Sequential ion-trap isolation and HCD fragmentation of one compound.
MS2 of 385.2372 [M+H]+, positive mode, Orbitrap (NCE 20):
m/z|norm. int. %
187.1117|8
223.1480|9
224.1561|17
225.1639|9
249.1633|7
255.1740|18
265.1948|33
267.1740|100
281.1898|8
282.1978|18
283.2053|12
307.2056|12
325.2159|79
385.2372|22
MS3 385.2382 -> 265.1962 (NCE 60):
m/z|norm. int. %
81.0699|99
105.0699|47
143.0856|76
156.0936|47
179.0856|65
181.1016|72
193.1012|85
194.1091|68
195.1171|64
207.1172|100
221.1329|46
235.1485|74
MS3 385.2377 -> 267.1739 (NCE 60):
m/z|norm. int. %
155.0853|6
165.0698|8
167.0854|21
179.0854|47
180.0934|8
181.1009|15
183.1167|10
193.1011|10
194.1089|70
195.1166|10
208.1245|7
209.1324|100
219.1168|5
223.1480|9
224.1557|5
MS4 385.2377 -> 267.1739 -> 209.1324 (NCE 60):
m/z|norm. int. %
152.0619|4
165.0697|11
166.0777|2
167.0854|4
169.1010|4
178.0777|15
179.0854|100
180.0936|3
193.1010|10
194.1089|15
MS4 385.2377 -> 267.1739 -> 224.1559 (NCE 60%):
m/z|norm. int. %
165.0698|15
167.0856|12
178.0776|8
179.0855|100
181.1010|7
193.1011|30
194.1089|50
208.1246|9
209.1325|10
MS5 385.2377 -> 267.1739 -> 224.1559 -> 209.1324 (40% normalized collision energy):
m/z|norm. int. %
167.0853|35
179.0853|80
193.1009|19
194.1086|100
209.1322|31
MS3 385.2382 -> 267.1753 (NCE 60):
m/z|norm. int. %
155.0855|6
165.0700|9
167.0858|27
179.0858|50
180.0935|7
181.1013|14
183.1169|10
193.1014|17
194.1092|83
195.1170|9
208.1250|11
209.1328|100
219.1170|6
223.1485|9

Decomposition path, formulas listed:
C24H33O4+ -(C4H8O4)-> C20H25+
C24H33O4+ -(C5H10O3)-> C19H23O+ -(C3H6O)-> C16H17+
C24H33O4+ -(C5H10O3)-> C19H23O+ -(C2H3O)-> C17H20+ -(CH3)-> C16H17+
Formula	C24H32O4
Class	Pregnane steroids
Smiles	CC12CCC3C(C=C(C)C4=CC(=O)CCC43C)C1CCC2(OC(C)=O)C(C)=O
Name	Megestrol acetate
